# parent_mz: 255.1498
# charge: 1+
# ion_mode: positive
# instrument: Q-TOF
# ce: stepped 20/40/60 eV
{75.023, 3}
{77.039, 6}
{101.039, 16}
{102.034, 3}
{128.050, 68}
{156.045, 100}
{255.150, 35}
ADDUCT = [M+H]+
FORMULA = C16H18N2O
SMILES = c1ccnc2c(C(=O)N3CCC(C)CC3)cccc12
